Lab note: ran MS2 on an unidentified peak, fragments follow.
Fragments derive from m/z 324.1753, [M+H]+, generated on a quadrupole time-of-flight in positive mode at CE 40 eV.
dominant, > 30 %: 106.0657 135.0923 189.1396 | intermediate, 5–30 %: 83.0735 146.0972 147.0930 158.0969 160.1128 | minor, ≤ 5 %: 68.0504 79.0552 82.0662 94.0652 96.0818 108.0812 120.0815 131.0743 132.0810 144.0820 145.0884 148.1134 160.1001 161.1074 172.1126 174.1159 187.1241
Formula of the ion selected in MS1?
C16H26N3O2S+
Name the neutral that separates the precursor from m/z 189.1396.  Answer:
C4H9NO2S
Formula:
C16H25N3O2S
What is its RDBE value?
6
List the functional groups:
tertiary amine, pyridine, piperidine
Resolved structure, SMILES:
Cc1cccnc1CN1CCC(N2CCS(=O)(=O)CC2)CC1
